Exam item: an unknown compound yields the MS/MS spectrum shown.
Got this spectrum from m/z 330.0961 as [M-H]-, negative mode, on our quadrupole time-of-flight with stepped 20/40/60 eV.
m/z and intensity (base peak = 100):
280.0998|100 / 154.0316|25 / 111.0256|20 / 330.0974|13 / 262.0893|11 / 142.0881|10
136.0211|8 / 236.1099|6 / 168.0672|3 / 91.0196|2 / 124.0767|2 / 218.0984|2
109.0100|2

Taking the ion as [M-H]-, the neutral mass is 330.0961 + 1.0073 = 331.1034 Da.
Accurate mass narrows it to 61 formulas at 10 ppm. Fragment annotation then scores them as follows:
C15H16F3NO4 +0.7 ppm, 100%
C11H15F2N7OS +2.1 ppm, 100%
C18H15F2NO3 +4.2 ppm, 100%
C8H13F4N7O3 +5.4 ppm, 96%
C15H19F2NO3S -6.0 ppm, 100%
The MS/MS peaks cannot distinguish C15H16F3NO4 from C18H15F2NO3. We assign C15H16F3NO4 (+0.7 ppm error, RDBE 7).
Interpretation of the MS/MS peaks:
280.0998 C14H15FNO4-, loss of CF2
236.1099 C13H15FNO2-, loss of C2F2O2
142.0881 C7H12NO2-, loss of C8H3F3O2
111.0256 C6H4FO-, loss of C9H11F2NO3
Fragment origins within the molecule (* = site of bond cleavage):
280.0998 *Oc1cc(F)ccc1C(=O)NC1CCC(C(=O)O)CC1
236.1099 *Oc1cc(F)ccc1C(=O)NC1CCC(*)CC1
142.0881 *NC1CCC(C(=O)O)CC1
111.0256 *Oc1cc(F)ccc1*
Everything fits O=C(NC1CCC(C(=O)O)CC1)c1ccc(F)cc1OC(F)F, a C15H16F3NO4 molecule.
Can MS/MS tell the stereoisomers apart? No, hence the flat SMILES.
